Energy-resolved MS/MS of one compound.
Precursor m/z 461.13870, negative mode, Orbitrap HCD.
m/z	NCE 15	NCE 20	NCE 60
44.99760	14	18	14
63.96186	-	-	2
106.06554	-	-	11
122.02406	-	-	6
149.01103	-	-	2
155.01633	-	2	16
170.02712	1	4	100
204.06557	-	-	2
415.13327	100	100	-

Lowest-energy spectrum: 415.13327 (C21H23N2O5S-) on top. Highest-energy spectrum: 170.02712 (C7H8NO2S-) on top.
1. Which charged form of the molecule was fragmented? [M+HCOO]-
2. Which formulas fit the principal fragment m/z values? 415.13327 C21H23N2O5S-; 170.02712 C7H8NO2S-; 155.01633 C7H7O2S-; 106.06554 C7H8N-
3. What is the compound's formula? C21H24N2O5S
4. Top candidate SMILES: Cc1ccc(S(=O)(=O)N2CCC(C(=O)Nc3ccc4c(c3)OCCO4)CC2)cc1
